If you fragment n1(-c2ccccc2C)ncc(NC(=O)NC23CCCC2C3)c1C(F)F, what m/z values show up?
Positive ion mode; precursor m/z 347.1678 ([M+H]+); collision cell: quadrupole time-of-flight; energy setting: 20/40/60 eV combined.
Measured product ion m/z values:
high: 98.097 [C6H12N+] 250.079 [C12H10F2N3O+] 347.169 [C18H21F2N4O+] | mid: 81.071 [C6H9+] 91.055 130.064 155.061 156.068 [C10H8N2+] 157.076 [C10H9N2+] 160.056 180.056 [C11H6N3+] 184.087 [C11H10N3+] 187.066 [C11H8FN2+] 202.078 203.065 207.072 [C11H9F2N2+] 210.067 [C12H8N3O+] 224.100 [C11H12F2N3+] 230.073 [C12H9FN3O+] 235.056
CCS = 182.0
